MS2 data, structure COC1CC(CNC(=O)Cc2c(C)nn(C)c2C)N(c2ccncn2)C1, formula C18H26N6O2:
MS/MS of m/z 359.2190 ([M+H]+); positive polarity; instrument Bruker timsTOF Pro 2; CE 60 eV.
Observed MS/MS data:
<peak_mz>82.0658 108.0560 120.0563 123.0925 132.0560 137.0582 151.0873 152.0828 160.0873 192.1139</peak_mz>
<I>0.05 0.03 0.23 1.00 0.02 0.03 0.03 0.02 0.13 0.08</I>
<annotation>"C5H8N+" "C5H6N3+" "C6H6N3+" "C7H11N2+" "C7H6N3+" "" "C8H11N2O+" "C7H10N3O+" "C9H10N3+" "C10H14N3O+"</annotation>
CCS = 187.7
